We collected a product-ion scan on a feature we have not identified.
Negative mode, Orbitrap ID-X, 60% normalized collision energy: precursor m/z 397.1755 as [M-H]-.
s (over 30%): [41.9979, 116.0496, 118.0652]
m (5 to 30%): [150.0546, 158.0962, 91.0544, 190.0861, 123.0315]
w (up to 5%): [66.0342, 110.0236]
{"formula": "C22H26N2O5", "groups": "ester, amide, methoxy, benzene ring", "smiles": "COC(=O)C(Cc1ccccc1)NC(=O)CCCNC(=O)c1cccc(OC)c1"}
